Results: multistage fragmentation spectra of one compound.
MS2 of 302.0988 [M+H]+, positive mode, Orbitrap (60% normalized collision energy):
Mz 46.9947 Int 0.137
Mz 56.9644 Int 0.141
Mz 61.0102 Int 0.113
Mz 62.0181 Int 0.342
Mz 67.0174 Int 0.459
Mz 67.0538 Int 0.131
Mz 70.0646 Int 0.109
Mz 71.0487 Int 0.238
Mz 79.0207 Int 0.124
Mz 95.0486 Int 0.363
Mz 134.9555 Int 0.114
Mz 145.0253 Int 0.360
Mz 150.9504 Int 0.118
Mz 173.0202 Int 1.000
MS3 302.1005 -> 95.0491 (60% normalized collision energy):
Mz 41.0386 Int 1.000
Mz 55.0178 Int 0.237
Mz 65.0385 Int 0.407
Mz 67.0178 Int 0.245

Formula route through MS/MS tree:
C14H15F3NO3+ -(C8H8F3NO2)-> C6H7O+
Q: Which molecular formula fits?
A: C14H14F3NO3
Q: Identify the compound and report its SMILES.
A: FC(F)(F)c1cccc(C(=O)NC2(CC(=O)O)CCC2)c1
